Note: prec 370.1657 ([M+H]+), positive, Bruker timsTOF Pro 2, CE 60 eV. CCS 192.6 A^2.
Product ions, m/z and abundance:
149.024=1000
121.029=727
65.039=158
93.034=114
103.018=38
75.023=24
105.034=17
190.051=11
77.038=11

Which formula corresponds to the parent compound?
C21H23NO5
Annotation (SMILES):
CCOc1ccccc1OC1CCN(C(=O)c2ccc(C(=O)O)cc2)CC1
